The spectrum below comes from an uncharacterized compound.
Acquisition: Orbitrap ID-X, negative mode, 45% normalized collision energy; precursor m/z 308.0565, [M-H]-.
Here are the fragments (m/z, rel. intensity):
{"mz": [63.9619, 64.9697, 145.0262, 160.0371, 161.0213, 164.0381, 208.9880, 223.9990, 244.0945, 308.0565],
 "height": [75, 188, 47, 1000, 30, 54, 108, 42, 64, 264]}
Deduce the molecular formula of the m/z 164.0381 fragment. C5H10NO3S-. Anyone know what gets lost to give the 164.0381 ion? C7H3F3. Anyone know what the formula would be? C12H14F3NO3S. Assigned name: N-(oxolan-2-ylmethyl)-3-(trifluoromethyl)benzenesulfonamide. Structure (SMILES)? C1COC(CNS(=O)(=O)c2cccc(C(F)(F)F)c2)C1.
